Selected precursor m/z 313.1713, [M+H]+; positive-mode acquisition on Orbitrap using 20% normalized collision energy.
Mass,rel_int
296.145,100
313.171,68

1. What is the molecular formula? C19H21FN2O
2. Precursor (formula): C19H22FN2O+
3. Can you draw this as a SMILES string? NC(=O)c1c(F)cccc1N1CCC(Cc2ccccc2)CC1
